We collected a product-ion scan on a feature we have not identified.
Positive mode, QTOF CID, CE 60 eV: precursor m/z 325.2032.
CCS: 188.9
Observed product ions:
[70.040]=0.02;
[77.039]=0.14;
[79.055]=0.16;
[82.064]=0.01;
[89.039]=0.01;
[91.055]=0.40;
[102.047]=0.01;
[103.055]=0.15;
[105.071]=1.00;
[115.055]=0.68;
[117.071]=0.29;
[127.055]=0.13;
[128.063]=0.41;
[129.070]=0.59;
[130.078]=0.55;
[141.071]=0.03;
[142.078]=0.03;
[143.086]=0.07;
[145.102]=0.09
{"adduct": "[M+H]+", "formula": "C19H24N4O", "groups": "amide; benzene ring", "smiles": "Cc1ccccc1C1CC(N(C(=O)C(C)n2cncn2)C2CC2)C1", "name": "N-cyclopropyl-N-[3-(2-methylphenyl)cyclobutyl]-2-(1H-1,2,4-triazol-1-yl)propanamide"}
